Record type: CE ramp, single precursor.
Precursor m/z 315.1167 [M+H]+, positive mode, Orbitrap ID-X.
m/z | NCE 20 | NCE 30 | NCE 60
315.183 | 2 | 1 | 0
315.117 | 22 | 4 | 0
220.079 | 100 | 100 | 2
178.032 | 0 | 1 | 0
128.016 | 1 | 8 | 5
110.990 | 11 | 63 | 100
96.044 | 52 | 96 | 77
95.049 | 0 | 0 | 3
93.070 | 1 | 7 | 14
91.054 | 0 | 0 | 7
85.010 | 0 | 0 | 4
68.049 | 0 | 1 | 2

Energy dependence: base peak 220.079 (C12H14NOS+) at low CE -> 110.990 (C5H3OS+) at high CE.
formula: C17H18N2O2S
smiles: O=C(c1ccsc1)N1C2CCC1CC(Oc1cccnc1)C2
